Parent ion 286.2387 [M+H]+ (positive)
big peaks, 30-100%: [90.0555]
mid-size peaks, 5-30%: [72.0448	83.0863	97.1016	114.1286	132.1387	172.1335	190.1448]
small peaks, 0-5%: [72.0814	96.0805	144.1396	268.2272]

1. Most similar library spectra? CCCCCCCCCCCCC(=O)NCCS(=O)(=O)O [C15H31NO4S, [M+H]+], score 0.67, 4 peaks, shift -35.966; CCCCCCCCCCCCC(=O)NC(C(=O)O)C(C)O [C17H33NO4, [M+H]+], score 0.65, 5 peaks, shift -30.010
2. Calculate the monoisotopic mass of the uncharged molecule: 285.2304
3. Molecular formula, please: C16H31NO3
4. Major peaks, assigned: 172.1335 C9H18NO2+; 114.1286 C7H16N+; 90.0555 C3H8NO2+
5. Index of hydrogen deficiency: 2
6. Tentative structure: CC(C)CC(CO)N(C)C(=O)COC1CCCC(C)C1
7. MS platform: Bruker timsTOF Pro 2
8. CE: 40 eV
